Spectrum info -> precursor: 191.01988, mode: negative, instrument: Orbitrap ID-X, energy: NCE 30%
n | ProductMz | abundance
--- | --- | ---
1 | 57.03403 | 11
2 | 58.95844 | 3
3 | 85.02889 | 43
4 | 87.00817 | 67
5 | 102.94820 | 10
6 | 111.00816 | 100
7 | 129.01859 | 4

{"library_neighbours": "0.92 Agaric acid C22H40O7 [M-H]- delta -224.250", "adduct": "[M-H]-", "neutral_mass": "192.0270", "formula": "C6H8O7", "fragments": "111.00816 C5H3O3-; 87.00817 C3H3O3-; 85.02889 C4H5O2-; 57.03403 C3H5O-", "class": "Tricarboxylic acids and derivatives", "np_class": "Fatty acids / Fatty Acids and Conjugates / Hydroxy fatty acids", "smiles": "O=C(O)CC(O)(CC(=O)O)C(=O)O", "name": "citric acid"}
